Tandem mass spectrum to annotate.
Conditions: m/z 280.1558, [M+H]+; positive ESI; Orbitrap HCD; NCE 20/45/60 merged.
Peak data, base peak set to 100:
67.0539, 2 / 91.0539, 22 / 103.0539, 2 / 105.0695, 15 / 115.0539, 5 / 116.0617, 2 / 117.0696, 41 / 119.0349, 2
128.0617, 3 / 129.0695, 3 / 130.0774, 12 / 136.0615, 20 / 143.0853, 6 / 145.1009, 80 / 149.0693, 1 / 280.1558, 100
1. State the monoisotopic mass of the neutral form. 279.1484
2. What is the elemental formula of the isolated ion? C16H18N5+
3. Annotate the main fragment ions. 145.1009 C11H13+; 143.0853 C11H11+; 136.0615 C5H6N5+; 130.0774 C10H10+; 117.0696 C9H9+; 115.0539 C9H7+; 105.0695 C8H9+; 91.0539 C7H7+
4. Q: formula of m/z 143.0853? C11H11+
5. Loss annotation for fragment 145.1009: C5H5N5
6. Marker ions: 91.0539 = benzyl/tropylium
7. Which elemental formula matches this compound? C16H17N5
8. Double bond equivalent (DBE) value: 11
9. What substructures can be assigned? aniline nitrogen; benzene ring; pyrazole; pyrimidine
10. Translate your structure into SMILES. c1ccc2c(c1)CCCC2CNc1ncnc2[nH]ncc12
